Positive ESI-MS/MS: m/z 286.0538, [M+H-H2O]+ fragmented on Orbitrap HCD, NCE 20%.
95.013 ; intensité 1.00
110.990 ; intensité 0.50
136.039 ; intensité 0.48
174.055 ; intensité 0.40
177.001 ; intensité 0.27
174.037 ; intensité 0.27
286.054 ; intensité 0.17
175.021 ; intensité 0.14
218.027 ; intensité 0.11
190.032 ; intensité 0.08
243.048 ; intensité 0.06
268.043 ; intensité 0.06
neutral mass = 303.0565
formula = C15H13NO4S
fragments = 174.055 C10H8NO2+; 136.039 C7H6NO2+; 95.013 C5H3O2+
groups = amide, alcohol, furan, thiophene
smiles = O=C(NCC(O)c1ccc(-c2cccs2)o1)c1ccco1
